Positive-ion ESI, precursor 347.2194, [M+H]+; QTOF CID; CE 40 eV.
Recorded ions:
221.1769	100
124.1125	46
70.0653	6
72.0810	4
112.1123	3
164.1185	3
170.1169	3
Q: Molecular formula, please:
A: C17H26N6O2
Q: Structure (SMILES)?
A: Cc1cc(NC(=O)C(C)N2CCCC(Cn3nc(C)nc3C)C2)on1
